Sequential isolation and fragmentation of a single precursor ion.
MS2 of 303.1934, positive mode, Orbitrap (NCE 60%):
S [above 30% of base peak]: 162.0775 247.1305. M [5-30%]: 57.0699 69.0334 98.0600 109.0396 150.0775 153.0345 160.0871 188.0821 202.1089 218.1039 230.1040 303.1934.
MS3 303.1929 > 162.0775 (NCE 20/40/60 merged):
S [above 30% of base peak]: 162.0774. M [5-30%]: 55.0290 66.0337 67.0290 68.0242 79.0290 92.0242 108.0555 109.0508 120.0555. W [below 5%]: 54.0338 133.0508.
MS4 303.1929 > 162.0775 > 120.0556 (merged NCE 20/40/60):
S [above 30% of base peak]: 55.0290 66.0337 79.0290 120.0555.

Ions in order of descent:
C15H23N6O+ -(C8H15NO)-> C7H8N5+ -(CH2N2)-> C6H6N3+
Question: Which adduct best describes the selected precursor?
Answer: [M+H]+
Question: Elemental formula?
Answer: C15H22N6O
Question: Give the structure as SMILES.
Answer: Cc1cc(N2CCC(C(=O)NC(C)(C)C)C2)n2ncnc2n1
Question: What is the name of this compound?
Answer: N-tert-butyl-1-{5-methyl-[1,2,4]triazolo[1,5-a]pyrimidin-7-yl}pyrrolidine-3-carboxamide
